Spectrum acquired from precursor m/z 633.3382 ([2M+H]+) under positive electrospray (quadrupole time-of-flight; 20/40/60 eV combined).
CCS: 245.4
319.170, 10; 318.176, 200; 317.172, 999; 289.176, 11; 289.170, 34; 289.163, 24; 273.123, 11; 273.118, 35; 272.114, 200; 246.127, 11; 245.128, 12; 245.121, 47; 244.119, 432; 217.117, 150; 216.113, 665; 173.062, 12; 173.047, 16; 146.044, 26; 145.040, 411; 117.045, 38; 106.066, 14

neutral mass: 316.1648
formula: C15H20N6O2
precursor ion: C30H41N12O4+
fragments: 317.172 C15H21N6O2+; 244.119 C12H14N5O+; 216.113 C12H14N3O+
smiles: CCNC(=O)C(NC(=O)c1cncc(-n2ccnn2)c1)C(C)C
name: (2S)-N-ethyl-3-methyl-2-{[5-(1H-1,2,3-triazol-1-yl)pyridin-3-yl]formamido}butanamide
